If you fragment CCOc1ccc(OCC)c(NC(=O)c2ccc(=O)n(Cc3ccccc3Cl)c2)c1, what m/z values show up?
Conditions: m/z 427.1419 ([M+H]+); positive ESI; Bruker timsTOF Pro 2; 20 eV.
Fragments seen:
tall [above 30% of base peak]: m/z 427.142,306.126
medium [5-30%]: m/z 302.127,246.032,125.016,122.025
short [below 5%]: m/z 273.088,181.111
Collision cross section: 200.9
